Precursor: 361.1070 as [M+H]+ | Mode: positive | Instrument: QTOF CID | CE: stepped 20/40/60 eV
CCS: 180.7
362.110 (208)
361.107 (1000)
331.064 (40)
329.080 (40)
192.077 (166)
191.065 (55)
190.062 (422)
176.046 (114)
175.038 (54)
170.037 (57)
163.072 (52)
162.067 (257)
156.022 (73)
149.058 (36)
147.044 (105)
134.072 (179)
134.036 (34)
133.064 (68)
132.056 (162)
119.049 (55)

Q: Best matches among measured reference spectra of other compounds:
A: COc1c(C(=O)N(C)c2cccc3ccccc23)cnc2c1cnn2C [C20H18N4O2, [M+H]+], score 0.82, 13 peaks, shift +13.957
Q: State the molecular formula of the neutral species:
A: C17H17ClN4O3
Q: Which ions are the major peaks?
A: 192.077 C9H10N3O2+; 190.062 C9H8N3O2+; 176.046 C8H6N3O2+; 162.067 C8H8N3O+; 156.022 C7H7ClNO+; 147.044 C9H7O2+; 134.072 C7H8N3+; 132.056 C7H6N3+
Q: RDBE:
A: 11
Q: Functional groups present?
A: amide; methoxy; benzene ring; pyridine; pyrazole; aryl chloride
Q: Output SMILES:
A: COc1ccc(N(C)C(=O)c2cnc3c(cnn3C)c2OC)cc1Cl
Q: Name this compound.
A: N-(3-chloro-4-methoxyphenyl)-4-methoxy-N,1-dimethyl-1H-pyrazolo[3,4-b]pyridine-5-carboxamide
